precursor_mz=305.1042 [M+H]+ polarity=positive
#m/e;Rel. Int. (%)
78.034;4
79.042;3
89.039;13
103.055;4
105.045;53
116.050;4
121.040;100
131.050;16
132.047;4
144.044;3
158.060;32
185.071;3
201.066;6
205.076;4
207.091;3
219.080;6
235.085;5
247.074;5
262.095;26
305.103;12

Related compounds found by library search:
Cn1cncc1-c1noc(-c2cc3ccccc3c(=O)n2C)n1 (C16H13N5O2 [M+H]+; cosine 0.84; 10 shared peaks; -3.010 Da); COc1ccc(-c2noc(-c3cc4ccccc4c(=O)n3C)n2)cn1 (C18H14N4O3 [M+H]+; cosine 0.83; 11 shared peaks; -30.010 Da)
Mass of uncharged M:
304.0960
Formula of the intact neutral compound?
C17H12N4O2
Annotated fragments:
158.060 C10H8NO+; 116.050 C8H6N+; 78.034 C5H4N+
Molecular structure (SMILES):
Cn1c(-c2nc(-c3cccnc3)no2)cc2ccccc2c1=O
Instrument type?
Bruker timsTOF Pro 2
Collision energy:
40 eV
Collision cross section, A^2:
179.8
